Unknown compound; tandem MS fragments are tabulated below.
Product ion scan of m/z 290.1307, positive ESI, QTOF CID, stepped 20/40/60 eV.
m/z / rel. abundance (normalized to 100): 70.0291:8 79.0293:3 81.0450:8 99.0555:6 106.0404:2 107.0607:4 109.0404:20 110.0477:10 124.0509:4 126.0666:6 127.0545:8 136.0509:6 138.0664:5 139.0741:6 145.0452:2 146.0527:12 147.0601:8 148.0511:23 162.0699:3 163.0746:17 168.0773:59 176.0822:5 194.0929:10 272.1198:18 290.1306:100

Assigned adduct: [M+H]+. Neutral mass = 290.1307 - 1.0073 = 289.1234 Da.
There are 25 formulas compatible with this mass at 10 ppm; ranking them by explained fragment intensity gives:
C15H16FN3O2 +2.7 ppm, 96%
C12H17F2N3O3 -1.3 ppm, 77%
C10H19N5O3S +8.9 ppm, 70%
C12H20FN3O2S -9.0 ppm, 70%
C8H13F2N9O +8.0 ppm, 64%
Consensus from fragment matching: C15H16FN3O2 (+2.7 ppm error, RDBE 9).
Annotated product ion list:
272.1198 C15H15FN3O+, loss of water (H2O)
194.0929 C9H12N3O2+, loss of C6H5F
168.0773 C7H10N3O2+, loss of C8H7F
148.0511 C7H6N3O+, loss of C8H11FO
147.0601 C10H8F+, loss of C5H9N3O2
146.0527 C10H7F+, loss of C5H10N3O2
127.0545 C10H7+, loss of C5H10FN3O2
110.0477 C5H6N2O+, loss of C10H11FNO
70.0291 C3H4NO+, loss of C12H13FN2O
All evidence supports C15H16FN3O2 with the connectivity COc1ccnc(N2CC(O)CC2c2ccc(F)cc2)n1.
